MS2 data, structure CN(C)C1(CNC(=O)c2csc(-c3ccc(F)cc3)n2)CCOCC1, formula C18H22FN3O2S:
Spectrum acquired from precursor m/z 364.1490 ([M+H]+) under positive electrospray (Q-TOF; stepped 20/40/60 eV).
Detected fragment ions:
# Peak m/z	Relative	assignment
69.070	0.03	C5H9+
77.039	0.02	C6H5+
79.054	0.04	C6H7+
97.065	0.36	C6H9O+
134.041	0.13
151.002	0.03
178.013	0.26	C9H5FNS+
206.008	1.00	C10H5FNOS+
223.034	0.13	C10H8FN2OS+
271.071	0.03	C15H12FN2S+
289.081	0.12	C15H14FN2OS+
301.081	0.05	C16H14FN2OS+
319.092	0.60	C16H16FN2O2S+
321.089	0.04
364.150	0.61	C18H23FN3O2S+
